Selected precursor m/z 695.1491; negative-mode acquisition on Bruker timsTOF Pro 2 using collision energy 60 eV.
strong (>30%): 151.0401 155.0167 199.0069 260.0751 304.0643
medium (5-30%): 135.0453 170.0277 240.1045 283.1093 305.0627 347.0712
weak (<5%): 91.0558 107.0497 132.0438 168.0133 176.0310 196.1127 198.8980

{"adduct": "[2M-H]-", "formula": "C16H16N2O5S", "smiles": "Cc1cc(C(=O)O)ccc1S(=O)(=O)NC(C(N)=O)c1ccccc1"}
